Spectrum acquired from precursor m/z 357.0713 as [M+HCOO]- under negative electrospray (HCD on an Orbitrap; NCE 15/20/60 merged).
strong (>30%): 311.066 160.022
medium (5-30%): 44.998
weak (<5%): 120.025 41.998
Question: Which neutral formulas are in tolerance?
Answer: C17H13FN2OS (-0.5 ppm), C11H18ClF5S (-2.2 ppm), C14H11F3N2O3 (+2.9 ppm); 36 CHNOPSFCl formulas within 5 ppm
Question: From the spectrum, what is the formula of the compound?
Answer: C17H13FN2OS
Question: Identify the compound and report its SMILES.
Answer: O=C(NCc1ccc(F)cc1)c1ccc(-c2ccsc2)nc1
Question: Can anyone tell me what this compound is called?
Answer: N-[(4-FLUOROPHENYL)METHYL]-6-(THIOPHEN-3-YL)PYRIDINE-3-CARBOXAMIDE
